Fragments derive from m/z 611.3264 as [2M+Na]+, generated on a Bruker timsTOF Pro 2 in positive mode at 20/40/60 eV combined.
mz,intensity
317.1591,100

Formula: C14H22N4O3
Fragments: 317.1591 C14H22N4NaO3+
